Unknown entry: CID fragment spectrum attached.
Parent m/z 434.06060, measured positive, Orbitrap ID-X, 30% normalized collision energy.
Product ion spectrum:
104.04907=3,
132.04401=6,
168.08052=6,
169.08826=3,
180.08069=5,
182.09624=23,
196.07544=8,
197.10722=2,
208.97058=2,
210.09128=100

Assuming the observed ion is [M+H]+, M is 434.06060 - 1.0073 = 433.0533 Da.
Allowing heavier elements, C21H16BrN5O fits at -1.2 ppm (RDBE 16).
Fragment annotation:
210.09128 C14H12NO+, loss of C7H5BrN4
196.07544 C13H10NO+, loss of C8H7BrN4
182.09624 C13H12N+, loss of C8H5BrN4O
180.08069 C13H10N+, loss of C8H7BrN4O
169.08826 C12H11N+, loss of C9H6BrN4O
168.08052 C12H10N+, loss of C9H7BrN4O
132.04401 C8H6NO+, loss of C13H11BrN4
Hit: 2-[5-(4-bromophenyl)-1H-tetraazol-1-yl]-N,N-diphenylacetamide, C21H16BrN5O, O=C(Cn1nnnc1-c1ccc(Br)cc1)N(c1ccccc1)c1ccccc1
